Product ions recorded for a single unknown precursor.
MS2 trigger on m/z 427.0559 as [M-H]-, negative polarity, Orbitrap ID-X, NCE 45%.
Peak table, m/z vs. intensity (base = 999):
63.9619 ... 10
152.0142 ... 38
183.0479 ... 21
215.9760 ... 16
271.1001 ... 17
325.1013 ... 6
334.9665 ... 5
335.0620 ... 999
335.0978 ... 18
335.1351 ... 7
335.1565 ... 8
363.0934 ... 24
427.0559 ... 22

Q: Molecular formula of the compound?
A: C18H21ClN2O4S2
Q: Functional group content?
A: aniline nitrogen; sulfonamide; benzene ring; aryl chloride
Q: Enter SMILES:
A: Cc1cc(C)c(S(=O)(=O)Nc2ccc(Cl)c(N3CCCS3(=O)=O)c2)c(C)c1
